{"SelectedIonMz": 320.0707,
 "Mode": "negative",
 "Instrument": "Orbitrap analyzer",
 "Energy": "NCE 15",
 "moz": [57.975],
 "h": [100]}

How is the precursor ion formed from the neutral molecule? [M-H]-. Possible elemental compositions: C13H17ClFNO5 (+0.1 ppm), C14H15N3O4S (-1.1 ppm), C9H16ClN7O2S (+1.6 ppm), C14H18ClF2NOS (+4.4 ppm); 37 CHNOPSFCl formulas within 5 ppm. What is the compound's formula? C14H15N3O4S. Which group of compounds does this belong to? Organoheterocyclic compounds > Diazines > Pyrimidines and pyrimidine derivatives. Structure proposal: COc1ccc(OC)c(-c2cc(=O)[nH]c(=S)n2CC(N)=O)c1.
